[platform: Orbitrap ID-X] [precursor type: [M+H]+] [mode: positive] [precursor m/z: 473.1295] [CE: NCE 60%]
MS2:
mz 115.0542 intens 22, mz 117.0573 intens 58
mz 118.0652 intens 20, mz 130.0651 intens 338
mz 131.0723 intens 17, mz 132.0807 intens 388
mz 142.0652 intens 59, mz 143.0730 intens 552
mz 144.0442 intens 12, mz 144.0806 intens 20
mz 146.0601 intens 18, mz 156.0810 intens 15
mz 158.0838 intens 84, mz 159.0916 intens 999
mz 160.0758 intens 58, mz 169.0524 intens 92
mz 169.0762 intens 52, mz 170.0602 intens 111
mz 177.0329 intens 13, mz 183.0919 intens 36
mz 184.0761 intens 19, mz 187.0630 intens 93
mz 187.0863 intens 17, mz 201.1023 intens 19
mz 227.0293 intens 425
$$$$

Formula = C22H18F6N2O3
Precursor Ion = C22H19F6N2O3+
Class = Organic acids and derivatives > Carboxylic acids and derivatives > Amino acids, peptides, and analogues
Smiles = CC(=O)NC(Cc1c[nH]c2ccccc12)C(=O)OCc1cc(C(F)(F)F)cc(C(F)(F)F)c1
